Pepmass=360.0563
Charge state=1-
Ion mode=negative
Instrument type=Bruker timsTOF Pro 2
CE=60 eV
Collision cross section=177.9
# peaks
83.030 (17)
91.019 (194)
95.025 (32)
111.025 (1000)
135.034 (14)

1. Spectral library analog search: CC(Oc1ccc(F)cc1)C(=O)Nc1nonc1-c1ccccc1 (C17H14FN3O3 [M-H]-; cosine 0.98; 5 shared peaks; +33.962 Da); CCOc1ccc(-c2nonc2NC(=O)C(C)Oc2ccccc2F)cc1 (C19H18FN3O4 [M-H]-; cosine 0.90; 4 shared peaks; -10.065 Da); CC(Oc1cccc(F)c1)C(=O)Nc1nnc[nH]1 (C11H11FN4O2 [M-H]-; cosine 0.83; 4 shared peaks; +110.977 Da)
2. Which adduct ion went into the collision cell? [M-H]-
3. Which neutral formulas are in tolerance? C18H8F5N3 (-0.7 ppm), C17H13ClFN3O3 (+1.7 ppm), C10H15F4N5OS2 (-5.1 ppm), C10H7F4N9O2 (-6.4 ppm), C13H9F2N9S (-9.4 ppm); 121 CHNOPSFCl formulas within 10 ppm
4. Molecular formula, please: C17H13ClFN3O3
5. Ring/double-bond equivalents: 12
6. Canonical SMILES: C(=O)(Nc1nonc1-c1ccc(Cl)cc1)C(C)Oc1ccc(F)cc1
7. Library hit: N-[4-(4-chlorophenyl)-1,2,5-oxadiazol-3-yl]-2-(4-fluorophenoxy)propanamide
